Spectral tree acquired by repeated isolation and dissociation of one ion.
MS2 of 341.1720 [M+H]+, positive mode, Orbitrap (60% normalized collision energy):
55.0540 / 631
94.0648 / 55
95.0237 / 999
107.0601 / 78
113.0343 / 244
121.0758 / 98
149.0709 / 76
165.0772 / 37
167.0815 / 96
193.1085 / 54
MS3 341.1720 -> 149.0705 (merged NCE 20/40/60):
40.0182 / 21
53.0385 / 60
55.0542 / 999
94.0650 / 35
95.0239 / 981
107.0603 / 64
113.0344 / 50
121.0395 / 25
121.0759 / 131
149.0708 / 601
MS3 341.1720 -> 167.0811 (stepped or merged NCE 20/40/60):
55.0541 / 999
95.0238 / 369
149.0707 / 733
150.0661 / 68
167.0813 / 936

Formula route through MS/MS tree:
C17H21N6O2+ -(C9H12N4O)-> C8H9N2O+
FORMULA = C17H20N6O2
SMILES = CCn1c(C)cc2[nH]nc(NC(=O)c3ccnn3C3CCC3)c2c1=O
NAME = 1-cyclobutyl-N-{5-ethyl-6-methyl-4-oxo-1H,4H,5H-pyrazolo[4,3-c]pyridin-3-yl}-1H-pyrazole-5-carboxamide
